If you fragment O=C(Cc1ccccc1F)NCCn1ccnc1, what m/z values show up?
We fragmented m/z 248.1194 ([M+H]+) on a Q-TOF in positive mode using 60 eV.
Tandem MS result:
Weak: m/z 89.039 [C7H5+]
Medium: m/z 83.030
Strong: m/z 109.046 [C7H6F+]
Collision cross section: 150.9
